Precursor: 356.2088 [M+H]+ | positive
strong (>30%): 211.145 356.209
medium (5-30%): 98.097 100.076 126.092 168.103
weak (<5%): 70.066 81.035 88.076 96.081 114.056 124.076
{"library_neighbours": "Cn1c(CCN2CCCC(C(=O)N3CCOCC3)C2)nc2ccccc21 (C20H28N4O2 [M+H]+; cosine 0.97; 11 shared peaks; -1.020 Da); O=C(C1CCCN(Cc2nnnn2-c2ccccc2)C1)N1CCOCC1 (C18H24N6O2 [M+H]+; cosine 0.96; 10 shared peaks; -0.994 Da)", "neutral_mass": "355.2008", "formula": "C19H25N5O2", "groups": "amide, tertiary amine, benzene ring, piperidine, morpholine", "smiles": "C1CN(C(=O)C2CCCN(Cc3ncnn3-c3ccccc3)C2)CCO1", "instrument": "Bruker timsTOF Pro 2", "collision_energy": "20/40/60 eV combined", "ccs": "187.7"}
